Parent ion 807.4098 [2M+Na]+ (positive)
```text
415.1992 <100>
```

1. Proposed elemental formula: C24H28N2O3
2. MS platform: Bruker timsTOF Pro 2
3. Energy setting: 20/40/60 eV combined
4. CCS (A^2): 279.7
